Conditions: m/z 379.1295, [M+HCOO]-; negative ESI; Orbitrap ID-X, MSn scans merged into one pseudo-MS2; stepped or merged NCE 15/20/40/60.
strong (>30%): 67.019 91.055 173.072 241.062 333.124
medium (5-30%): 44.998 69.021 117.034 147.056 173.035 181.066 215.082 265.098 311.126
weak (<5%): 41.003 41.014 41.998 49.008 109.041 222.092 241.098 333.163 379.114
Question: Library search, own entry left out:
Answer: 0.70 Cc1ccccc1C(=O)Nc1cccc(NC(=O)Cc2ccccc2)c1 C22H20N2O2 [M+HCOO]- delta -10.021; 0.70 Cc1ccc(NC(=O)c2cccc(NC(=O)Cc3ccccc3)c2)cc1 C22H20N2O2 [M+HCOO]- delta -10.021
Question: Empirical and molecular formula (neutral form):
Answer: C20H18N2O3
Question: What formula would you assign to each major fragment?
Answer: 333.124 C20H17N2O3-; 265.098 C16H13N2O2-; 241.062 C13H9N2O3-; 215.082 C12H11N2O2-; 173.072 C10H9N2O-; 147.056 C8H7N2O-; 91.055 C7H7-; 67.019 C4H3O-
Question: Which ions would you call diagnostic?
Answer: 41.998 = cyanate
Question: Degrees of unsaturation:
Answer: 13
Question: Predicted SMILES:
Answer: Cc1ccc(NC(=O)c2ccco2)cc1NC(=O)Cc1ccccc1
